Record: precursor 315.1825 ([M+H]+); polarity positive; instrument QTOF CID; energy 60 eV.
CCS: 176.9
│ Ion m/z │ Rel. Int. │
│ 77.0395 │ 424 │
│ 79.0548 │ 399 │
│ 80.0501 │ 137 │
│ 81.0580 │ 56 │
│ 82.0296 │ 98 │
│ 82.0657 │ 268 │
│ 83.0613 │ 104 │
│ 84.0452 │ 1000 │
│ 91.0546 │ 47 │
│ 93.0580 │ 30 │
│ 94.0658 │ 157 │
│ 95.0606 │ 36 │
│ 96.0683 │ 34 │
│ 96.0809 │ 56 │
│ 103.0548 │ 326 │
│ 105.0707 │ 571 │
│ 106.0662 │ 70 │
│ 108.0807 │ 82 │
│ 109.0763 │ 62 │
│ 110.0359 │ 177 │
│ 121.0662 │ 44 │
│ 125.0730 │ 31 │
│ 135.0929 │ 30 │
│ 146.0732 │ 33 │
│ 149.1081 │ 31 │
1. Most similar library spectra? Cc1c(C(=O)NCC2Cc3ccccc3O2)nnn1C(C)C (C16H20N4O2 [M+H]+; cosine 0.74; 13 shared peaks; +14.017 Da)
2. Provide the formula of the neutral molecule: C17H22N4O2
3. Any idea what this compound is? 4-(2,6-dimethylphenoxy)-1-(1-methyl-1H-1,2,3-triazole-4-carbonyl)piperidine
4. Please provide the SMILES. C1CC(Oc2c(C)cccc2C)CCN1C(=O)c1cn(C)nn1
